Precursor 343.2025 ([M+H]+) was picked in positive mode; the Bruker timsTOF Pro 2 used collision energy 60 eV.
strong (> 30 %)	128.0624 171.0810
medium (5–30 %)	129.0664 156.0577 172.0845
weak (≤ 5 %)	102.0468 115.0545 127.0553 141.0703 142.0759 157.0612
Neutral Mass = 342.1943
Fragments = 171.0810 C12H11O+, 156.0577 C11H8O+, 141.0703 C11H9+, 128.0624 C10H8+, 127.0553 C10H7+
Formula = C20H26N2O3
Groups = amide; alcohol; methoxy; tertiary amine; benzene ring; piperidine
Smiles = CNC(=O)CC1(O)CCCN(Cc2ccc3cc(OC)ccc3c2)C1
